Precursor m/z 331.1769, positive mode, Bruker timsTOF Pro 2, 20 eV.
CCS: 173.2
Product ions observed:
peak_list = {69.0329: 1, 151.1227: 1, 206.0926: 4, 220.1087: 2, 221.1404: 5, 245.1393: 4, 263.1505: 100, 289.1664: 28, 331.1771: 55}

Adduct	[M+H]+
Candidate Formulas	C17H22N4O3 (+1.3 ppm), C14H23FN4O4 (-2.2 ppm), C9H26N6O5S (+3.3 ppm), C12H23ClN8O (+3.9 ppm), C10H27FN6OS2 (+7.4 ppm); 39 CHNOPSFCl formulas within 10 ppm
Formula	C17H22N4O3
Smiles	CC(=O)Nc1cccc(C(=O)N2CCN(C(=O)C3CC3)C(C)C2)n1
